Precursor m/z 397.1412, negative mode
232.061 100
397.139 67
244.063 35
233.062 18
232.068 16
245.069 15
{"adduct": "[M-H]-", "candidate_formulas": "C17H18F4N6O (+1.6 ppm), C21H22N2O6 (+1.7 ppm), C18H27Cl2F3N2 (-4.7 ppm), C11H25F3N4O6S (+9.5 ppm), C11H23F5N6O2S (-9.7 ppm); 142 CHNOPSFCl formulas within 10 ppm", "formula": "C21H22N2O6", "smiles": "COc1ccc(N2CC(C(=O)NCc3cccc(C(=O)O)c3)CC2=O)cc1OC", "instrument": "Bruker timsTOF Pro 2", "collision_energy": "20 eV", "ccs": "214.6"}
